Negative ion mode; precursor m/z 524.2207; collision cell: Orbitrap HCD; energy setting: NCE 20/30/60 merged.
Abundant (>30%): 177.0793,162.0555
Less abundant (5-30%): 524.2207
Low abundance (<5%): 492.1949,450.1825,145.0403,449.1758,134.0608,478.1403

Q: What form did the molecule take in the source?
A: [M-H]-
Q: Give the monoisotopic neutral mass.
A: 525.2264
Q: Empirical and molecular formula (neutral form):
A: C31H31N3O5
Q: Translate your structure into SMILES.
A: COc1ccc(C2Nc3ccccc3C(=O)N2Cc2ccco2)cc1COc1c(C)cc(NC(C)=O)cc1C
